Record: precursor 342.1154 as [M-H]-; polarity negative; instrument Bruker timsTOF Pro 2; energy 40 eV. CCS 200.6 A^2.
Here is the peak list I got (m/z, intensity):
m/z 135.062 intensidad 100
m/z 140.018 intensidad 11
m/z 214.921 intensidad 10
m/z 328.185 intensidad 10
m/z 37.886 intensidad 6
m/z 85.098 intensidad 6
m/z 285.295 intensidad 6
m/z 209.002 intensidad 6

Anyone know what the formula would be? C19H18FNO4
SMILES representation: COc1cc(CNC(=O)C2(c3cccc(F)c3)CC2)ccc1C(=O)O
